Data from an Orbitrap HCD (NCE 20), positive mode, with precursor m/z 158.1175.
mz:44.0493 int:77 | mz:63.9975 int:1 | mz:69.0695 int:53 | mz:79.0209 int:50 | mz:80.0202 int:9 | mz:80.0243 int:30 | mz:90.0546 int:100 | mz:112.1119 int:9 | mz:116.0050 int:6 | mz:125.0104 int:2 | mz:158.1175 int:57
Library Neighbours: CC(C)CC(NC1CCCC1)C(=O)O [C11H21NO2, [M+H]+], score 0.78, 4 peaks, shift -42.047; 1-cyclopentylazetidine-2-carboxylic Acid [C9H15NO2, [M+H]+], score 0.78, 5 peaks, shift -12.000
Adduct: [M+H]+
Candidate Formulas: C8H15NO2 (-0.4 ppm)
Formula: C8H15NO2
Smiles: C(=O)(O)C(C)NC1CCCC1
